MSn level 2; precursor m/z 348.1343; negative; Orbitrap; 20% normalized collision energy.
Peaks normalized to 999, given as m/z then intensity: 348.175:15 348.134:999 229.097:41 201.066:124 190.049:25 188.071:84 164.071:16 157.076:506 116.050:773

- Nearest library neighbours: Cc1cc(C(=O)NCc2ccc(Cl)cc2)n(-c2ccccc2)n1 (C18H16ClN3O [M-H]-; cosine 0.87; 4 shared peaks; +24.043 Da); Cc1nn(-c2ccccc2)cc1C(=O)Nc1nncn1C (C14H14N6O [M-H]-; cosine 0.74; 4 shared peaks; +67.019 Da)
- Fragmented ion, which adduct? [M-H]-
- Candidate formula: C20H19N3O3
- Proposed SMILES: CCOC(=O)c1cccc(NC(=O)c2cc(C)nn2-c2ccccc2)c1
- Chemical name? ETHYL 3-(3-METHYL-1-PHENYL-1H-PYRAZOLE-5-AMIDO)BENZOATE
